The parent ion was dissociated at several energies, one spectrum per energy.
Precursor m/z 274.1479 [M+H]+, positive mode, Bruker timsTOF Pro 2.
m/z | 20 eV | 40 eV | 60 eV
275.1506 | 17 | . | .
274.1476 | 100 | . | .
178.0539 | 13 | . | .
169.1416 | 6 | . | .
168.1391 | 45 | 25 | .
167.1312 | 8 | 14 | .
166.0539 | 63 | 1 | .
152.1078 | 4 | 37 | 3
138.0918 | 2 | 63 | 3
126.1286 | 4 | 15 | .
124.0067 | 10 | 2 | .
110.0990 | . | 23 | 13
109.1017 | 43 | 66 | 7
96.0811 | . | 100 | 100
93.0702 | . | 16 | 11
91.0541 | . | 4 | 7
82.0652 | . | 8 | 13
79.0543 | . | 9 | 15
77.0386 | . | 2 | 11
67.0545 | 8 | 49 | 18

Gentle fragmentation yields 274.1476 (C13H24NO3S+) as the main ion, while stronger fragmentation makes 96.0811 (C6H10N+) the main ion.
Peak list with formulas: 178.0539 C6H12NO3S+; 168.1391 C10H18NO+; 167.1312 C10H17NO+; 166.0539 C5H12NO3S+; 152.1078 C9H14NO+; 138.0918 C8H12NO+; 126.1286 C8H16N+; 109.1017 C8H13+
Neutral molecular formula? C13H23NO3S
Resolved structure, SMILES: CC(C)S(=O)(=O)CC(=O)N1CCCC2CCCC21
